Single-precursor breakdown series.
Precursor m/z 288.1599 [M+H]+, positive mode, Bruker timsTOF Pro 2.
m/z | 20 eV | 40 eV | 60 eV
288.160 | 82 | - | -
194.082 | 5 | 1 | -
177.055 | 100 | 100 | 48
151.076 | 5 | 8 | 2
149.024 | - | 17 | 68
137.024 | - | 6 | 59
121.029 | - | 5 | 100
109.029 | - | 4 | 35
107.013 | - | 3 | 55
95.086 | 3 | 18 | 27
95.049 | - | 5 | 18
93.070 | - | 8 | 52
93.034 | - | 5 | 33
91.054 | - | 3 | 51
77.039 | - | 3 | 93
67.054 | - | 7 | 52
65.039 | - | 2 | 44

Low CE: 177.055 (C10H9O3+) most intense. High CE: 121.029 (C7H5O2+) most intense.
Base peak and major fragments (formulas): 177.055 C10H9O3+; 149.024 C8H5O3+; 137.024 C7H5O3+; 121.029 C7H5O2+; 109.029 C6H5O2+; 107.013 C6H3O2+; 95.086 C7H11+; 95.049 C6H7O+
Best-fit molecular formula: C17H21NO3
Proposed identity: N-[(cyclohex-3-en-1-yl)methyl]-3,4-dihydro-2H-1,5-benzodioxepine-7-carboxamide
SMILES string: O=C(NCC1CC=CCC1)c1ccc2c(c1)OCCCO2
